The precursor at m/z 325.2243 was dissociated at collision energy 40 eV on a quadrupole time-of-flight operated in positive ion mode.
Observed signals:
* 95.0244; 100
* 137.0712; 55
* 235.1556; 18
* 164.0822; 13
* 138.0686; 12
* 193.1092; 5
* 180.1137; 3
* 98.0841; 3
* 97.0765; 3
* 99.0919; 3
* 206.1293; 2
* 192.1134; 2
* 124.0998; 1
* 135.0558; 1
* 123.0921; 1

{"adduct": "[M+H]+", "neutral_mass": "324.2161", "precursor_ion": "C16H29N4O3+", "fragments": "235.1556 C12H19N4O+, 193.1092 C9H13N4O+, 180.1137 C9H14N3O+, 164.0822 C8H10N3O+, 137.0712 C7H9N2O+, 95.0244 C4H3N2O+", "formula": "C16H28N4O3", "rdbe": "5", "smiles": "COCC(COC)N1CCN(C(=O)c2ccnn2C(C)C)CC1", "name": "1-(1,3-dimethoxypropan-2-yl)-4-[1-(propan-2-yl)-1H-pyrazole-5-carbonyl]piperazine"}
